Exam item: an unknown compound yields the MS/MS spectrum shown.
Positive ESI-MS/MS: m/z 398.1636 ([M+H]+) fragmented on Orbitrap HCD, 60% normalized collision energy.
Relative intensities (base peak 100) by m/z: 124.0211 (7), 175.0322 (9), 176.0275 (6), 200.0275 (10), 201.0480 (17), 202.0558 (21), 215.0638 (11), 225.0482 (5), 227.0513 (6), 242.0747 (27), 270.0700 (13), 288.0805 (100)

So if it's [M+H]+, the molecule itself is 398.1636 - 1.0073 = 397.1563 Da.
Q: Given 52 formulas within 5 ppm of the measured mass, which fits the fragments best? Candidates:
C19H25ClFN3O3 -1.3 ppm, 92%
C20H23N5O2S -2.3 ppm, 100%
C13H25F5N3O3P +2.4 ppm, 89%
C14H22F3N5O5 -2.5 ppm, 94%
C11H22F2N9O3P +3.0 ppm, 92%
Consensus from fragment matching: C20H23N5O2S (-2.3 ppm error, RDBE 12).
MS2 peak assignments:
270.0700 C14H12N3OS+, loss of C6H12N2O
242.0747 C13H12N3S+, loss of C7H12N2O2
225.0482 C13H9N2S+, loss of C7H15N3O2
200.0275 C10H6N3S+, loss of C10H18N2O2
Fragmentation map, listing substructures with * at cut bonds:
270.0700 *C(=O)c1cc(C(C)C)n(-c2nc3ccccc3s2)n1
242.0747 *c1cc(C(C)C)n(-c2nc3ccccc3s2)n1
200.0275 *c1cc(*)n(-c2nc3ccccc3s2)n1
It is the C20H23N5O2S compound drawn as CC(=O)N1CCN(C(=O)c2cc(C(C)C)n(-c3nc4ccccc4s3)n2)CC1.
